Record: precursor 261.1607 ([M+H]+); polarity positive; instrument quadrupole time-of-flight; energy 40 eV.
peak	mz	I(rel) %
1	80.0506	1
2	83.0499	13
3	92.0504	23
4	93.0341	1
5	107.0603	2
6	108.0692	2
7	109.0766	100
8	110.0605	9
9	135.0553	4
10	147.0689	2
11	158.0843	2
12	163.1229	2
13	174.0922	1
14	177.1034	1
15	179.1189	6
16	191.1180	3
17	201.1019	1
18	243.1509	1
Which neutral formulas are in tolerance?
C8H20N8S (+1.0 ppm), C13H25O3P (-2.7 ppm), C15H20N2O2 (+3.6 ppm), C10H21ClN6 (+6.9 ppm), C10H20F4N2O (+8.6 ppm); 9 CHNOPSFCl formulas within 10 ppm
Which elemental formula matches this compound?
C15H20N2O2
Proposed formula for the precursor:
C15H21N2O2+
What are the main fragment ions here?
109.0766 C6H9N2+; 92.0504 C6H6N+; 83.0499 C5H7O+
Output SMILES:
CC(C)C(=O)Nc1cccc(NC(=O)C2CC2C)c1
